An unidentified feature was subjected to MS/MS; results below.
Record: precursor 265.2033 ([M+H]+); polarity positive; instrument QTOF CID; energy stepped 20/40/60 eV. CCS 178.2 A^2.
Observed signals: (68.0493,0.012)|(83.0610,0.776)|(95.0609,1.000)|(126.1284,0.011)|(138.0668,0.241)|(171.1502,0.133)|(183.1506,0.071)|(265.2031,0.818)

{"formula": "C14H24N4O", "rdbe": "5", "groups": "urea; pyrazole", "smiles": "Cc1n[nH]cc1CNC(=O)NCC1CCC(C)CC1"}
